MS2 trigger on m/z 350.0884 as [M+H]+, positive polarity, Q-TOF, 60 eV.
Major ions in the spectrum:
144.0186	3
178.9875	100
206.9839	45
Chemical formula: C14H15ClF3N3O2. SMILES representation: C(F)(F)(F)c1cc(Cl)cc(C(=O)N2CCC(NC(N)=O)CC2)c1. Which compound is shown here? {1-[3-chloro-5-(trifluoromethyl)benzoyl]piperidin-4-yl}urea.
